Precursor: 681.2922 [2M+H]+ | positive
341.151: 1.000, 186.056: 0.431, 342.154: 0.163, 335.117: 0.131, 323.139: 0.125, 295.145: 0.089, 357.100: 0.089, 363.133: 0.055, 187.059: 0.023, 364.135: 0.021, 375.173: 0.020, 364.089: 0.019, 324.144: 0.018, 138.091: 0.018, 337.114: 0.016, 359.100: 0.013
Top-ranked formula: C19H20N2O4. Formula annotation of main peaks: 341.151 C19H21N2O4+; 323.139 C19H19N2O3+; 186.056 C11H8NO2+. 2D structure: Cc1c(C(=O)N2CC3CCCC3(C(=O)O)C2)c(O)nc2ccccc12. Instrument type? Bruker timsTOF Pro 2. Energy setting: 20/40/60 eV combined. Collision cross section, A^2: 256.5.
